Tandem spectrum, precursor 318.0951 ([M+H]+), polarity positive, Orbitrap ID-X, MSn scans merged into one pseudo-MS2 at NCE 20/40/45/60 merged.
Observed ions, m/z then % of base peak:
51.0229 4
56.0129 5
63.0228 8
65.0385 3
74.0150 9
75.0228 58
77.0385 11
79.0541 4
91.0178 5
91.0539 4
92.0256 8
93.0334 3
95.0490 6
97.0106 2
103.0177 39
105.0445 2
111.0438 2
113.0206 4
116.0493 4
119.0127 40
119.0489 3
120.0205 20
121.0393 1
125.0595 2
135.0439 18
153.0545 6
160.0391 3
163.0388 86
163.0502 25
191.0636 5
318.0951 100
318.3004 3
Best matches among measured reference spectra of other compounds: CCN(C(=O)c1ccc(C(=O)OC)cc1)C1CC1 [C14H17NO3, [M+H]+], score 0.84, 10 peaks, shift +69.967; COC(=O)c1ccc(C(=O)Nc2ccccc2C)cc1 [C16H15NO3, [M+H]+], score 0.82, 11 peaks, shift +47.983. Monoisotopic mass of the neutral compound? 317.0875. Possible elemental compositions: C14H14F3NO4 (+1.0 ppm), C12H11N7O4 (+1.8 ppm), C15H10F3N5 (-3.2 ppm); 28 CHNOPSFCl formulas within 5 ppm. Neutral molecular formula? C14H14F3NO4. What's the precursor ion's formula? C14H15F3NO4+. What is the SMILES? COC(=O)c1ccc(C(=O)N2CC(OCC(F)(F)F)C2)cc1.
